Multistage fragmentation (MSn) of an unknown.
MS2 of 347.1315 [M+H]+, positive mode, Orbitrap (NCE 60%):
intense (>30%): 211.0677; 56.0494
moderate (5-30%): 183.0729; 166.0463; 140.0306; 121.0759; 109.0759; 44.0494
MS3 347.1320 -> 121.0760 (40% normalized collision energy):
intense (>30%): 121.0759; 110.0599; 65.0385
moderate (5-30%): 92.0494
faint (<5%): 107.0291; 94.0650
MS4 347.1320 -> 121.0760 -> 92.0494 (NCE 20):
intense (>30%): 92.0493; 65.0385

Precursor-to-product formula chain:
C17H17F2N4O2+ -(C10H8F2N2O2)-> C7H9N2+ -(CH3N)-> C6H6N+
{"formula": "C17H16F2N4O2", "smiles": "Cc1ccnc(NC(=O)CN2CCN(c3ccc(F)c(F)c3)C2=O)c1"}
